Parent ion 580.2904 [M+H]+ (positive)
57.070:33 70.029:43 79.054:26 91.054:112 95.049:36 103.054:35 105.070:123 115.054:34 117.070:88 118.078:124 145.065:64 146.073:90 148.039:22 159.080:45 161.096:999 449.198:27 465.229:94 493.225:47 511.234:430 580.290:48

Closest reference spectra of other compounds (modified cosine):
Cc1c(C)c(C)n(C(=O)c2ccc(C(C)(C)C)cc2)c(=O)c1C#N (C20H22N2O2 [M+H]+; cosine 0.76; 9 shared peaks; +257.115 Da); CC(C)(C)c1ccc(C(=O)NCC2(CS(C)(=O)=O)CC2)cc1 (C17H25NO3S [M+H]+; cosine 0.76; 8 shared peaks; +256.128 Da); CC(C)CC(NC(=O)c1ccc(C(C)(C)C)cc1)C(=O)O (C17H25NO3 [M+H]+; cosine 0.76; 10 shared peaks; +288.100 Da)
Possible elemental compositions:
C26H41N7O6S (-1.3 ppm), C26H38F5N5O4 (-2.2 ppm), C34H37N5O4 (-2.5 ppm), C26H46NO11P (+3.9 ppm); 169 CHNOPSFCl formulas within 5 ppm
Formula:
C34H37N5O4
Precursor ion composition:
C34H38N5O4+
Fragment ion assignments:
465.229 C29H29N4O2+, 161.096 C11H13O+, 146.073 C10H10O+, 118.078 C9H10+, 91.054 C7H7+
Superclass/class:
Benzene and substituted derivatives / Anilides
Molecular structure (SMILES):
Cc1c(NC(=O)c2ccc(C(C)(C)C)cc2)cccc1-c1cn(C)c(=O)c(Nc2ccc(C(=O)N3CCOCC3)cc2)n1
Instrument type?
Orbitrap ID-X, MSn scans merged into one pseudo-MS2
Collision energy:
stepped or merged NCE 20/30/40/60
